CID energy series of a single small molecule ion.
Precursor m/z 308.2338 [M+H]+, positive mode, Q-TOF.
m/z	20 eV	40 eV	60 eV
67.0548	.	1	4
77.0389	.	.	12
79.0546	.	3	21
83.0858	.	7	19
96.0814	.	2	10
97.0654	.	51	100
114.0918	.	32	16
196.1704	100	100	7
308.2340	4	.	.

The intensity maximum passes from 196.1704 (C12H22NO+) at low energy to 97.0654 (C6H9O+) at high energy.
Fragments	196.1704 C12H22NO+, 114.0918 C6H12NO+, 97.0654 C6H9O+, 96.0814 C6H10N+, 83.0858 C6H11+, 79.0546 C6H7+, 77.0389 C6H5+
Formula	C17H29N3O2
Name	N-[(oxan-4-yl)[3-(propan-2-yl)-1,2,4-oxadiazol-5-yl]methyl]cyclohexanamine
Smiles	CC(C)c1noc(C(NC2CCCCC2)C2CCOCC2)n1
